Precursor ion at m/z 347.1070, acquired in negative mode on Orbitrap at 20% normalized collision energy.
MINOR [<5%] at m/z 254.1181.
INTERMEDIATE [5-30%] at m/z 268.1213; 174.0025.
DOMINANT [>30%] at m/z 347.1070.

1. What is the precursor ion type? [M-H]-
2. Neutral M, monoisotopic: 348.1144
3. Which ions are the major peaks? 254.1181 C16H16NO2-
4. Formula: C17H20N2O4S
5. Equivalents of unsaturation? 9
6. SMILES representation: CNS(=O)(=O)c1cc(C(=O)N2CCC(c3ccccc3C)C2)co1
